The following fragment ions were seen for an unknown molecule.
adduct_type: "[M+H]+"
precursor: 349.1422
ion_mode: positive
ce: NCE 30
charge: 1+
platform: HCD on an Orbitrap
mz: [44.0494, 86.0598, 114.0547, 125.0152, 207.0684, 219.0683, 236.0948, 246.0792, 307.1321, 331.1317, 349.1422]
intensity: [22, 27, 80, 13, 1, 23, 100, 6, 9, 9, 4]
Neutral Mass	348.1353
Precursor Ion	C17H22ClN4O2+
Fragments	236.0948 C12H15ClN3+; 219.0683 C12H12ClN2+; 114.0547 C5H8NO2+; 86.0598 C4H8NO+; 44.0494 C2H6N+
Diagnostic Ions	125.0152 = chlorobenzyl
Formula	C17H21ClN4O2
Rdbe	9
Groups	amide; benzene ring; imidazole; aryl chloride
Smiles	CC(=O)N(C)CC(=O)NCCc1cn(Cc2ccc(Cl)cc2)cn1
